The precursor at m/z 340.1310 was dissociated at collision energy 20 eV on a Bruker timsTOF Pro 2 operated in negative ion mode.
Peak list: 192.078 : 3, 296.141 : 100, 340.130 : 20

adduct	[M-H]-
formula	C18H19N3O4
neutral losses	CO2 (carbon dioxide) to 296.141
name	N-[5-(oxan-4-yl)-1H-pyrazol-3-yl]-1-oxo-3,4-dihydro-1H-2-benzopyran-3-carboxamide
smiles	O=C1OC(C(=O)Nc2cc(C3CCOCC3)[nH]n2)Cc2ccccc21
